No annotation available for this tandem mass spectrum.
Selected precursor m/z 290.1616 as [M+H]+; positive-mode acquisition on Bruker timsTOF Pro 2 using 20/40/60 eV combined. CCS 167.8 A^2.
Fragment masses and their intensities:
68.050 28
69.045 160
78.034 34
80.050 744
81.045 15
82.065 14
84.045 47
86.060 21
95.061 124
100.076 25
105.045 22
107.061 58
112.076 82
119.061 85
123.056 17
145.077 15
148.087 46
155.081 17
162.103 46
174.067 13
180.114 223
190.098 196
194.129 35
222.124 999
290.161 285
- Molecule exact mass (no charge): 289.1539
- Loss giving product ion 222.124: C3H4N2
- Formula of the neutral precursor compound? C14H19N5O2
- Connectivity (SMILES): C1(c2ncc[nH]2)CC(OC)CN1Cc1nc(C2CC2)no1
